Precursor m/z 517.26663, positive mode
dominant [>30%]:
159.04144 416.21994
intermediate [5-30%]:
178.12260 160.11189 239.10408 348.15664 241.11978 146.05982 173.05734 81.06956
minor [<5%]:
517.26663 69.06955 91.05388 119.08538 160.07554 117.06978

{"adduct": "[M+H]+", "neutral_mass": "516.2600", "candidate_formulas": "C29H35F3N2O3 (-1.2 ppm), C21H37ClF4N6O2 (-1.8 ppm), C21H38Cl2N10O (-2.6 ppm); 122 CHNOPSFCl formulas within 5 ppm", "formula": "C29H35F3N2O3", "rdbe": "12", "smiles": "C1CCCC(c2ccc(CON=C(C)c3ccc(CN4CC(C(=O)O)C4)c(CC)c3)cc2C(F)(F)F)C1", "name": "Siponimod", "instrument": "Orbitrap ID-X", "collision_energy": "merged NCE 20/30/60"}
